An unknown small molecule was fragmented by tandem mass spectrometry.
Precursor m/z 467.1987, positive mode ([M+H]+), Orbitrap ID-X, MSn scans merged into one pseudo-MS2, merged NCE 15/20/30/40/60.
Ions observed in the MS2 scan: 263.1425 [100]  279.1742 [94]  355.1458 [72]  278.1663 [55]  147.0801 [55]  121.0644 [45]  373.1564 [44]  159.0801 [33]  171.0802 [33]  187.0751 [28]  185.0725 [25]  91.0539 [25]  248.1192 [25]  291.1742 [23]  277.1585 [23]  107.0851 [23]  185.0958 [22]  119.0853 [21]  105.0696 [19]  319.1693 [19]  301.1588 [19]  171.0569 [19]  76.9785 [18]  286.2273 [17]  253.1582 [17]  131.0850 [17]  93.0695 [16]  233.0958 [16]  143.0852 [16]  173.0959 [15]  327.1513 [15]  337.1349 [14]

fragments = 373.1564 C22H26ClO3+, 355.1458 C22H24ClO2+, 187.0751 C12H11O2+, 185.0725 C10H14ClO+, 171.0802 C12H11O+, 159.0801 C11H11O+, 147.0801 C10H11O+, 121.0644 C8H9O+
formula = C25H32ClFO5
smiles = OC1CC2(C)C(CC(C)C2(OC(=O)CC)C(=O)CCl)C2CCC3=CC(=O)C=CC3(C)C12F
name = Clobetasol propionate
